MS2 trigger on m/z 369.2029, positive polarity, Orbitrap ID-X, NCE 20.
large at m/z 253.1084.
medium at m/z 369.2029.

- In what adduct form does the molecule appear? [M+H]+
- Neutral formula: C19H24N6O2
- So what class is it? Pyrrolotriazines / Pyrrolo2,1-f1,2,4triazines
- Assigned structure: COc1cccc(Nc2ncnn3ccc(CN4CCC(N)C(O)C4)c23)c1
